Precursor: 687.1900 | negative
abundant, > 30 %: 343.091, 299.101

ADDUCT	[2M-H]-
NEUTRAL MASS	344.0984
FORMULA	C15H15F3N2O4
NAME	2-methyl-2-({2-oxo-1-[2-(trifluoromethyl)phenyl]pyrrolidin-3-yl}carbamoyl)acetic acid
SMILES	CC(C(=O)O)C(=O)NC1CCN(c2ccccc2C(F)(F)F)C1=O
INSTRUMENT	Bruker timsTOF Pro 2
COLLISION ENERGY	20 eV
CCS	237.4
